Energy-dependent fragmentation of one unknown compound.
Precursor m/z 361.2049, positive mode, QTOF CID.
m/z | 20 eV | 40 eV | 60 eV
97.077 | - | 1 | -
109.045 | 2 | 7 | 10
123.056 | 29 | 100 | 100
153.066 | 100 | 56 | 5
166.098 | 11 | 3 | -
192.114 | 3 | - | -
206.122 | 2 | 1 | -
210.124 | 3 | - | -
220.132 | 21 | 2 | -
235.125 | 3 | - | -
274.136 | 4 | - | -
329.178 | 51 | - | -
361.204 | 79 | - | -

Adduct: [M+H]+
Fragments: 329.178 C18H22FN4O+, 153.066 C7H9N2O2+
Formula: C19H25FN4O2
Smiles: COCc1nn(C)cc1C(=O)N1CCCN(Cc2ccc(F)cc2)CC1
